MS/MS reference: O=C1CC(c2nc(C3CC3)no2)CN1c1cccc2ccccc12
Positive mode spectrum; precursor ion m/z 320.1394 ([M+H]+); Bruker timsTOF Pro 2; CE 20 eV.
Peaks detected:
320.140	100	C19H18N3O2+
156.081	48	C11H10N+
210.092	30	C14H12NO+
238.088	6
236.071	6
165.067	5	C8H9N2O2+
137.072	3	C7H9N2O+
208.077	2	C14H10NO+
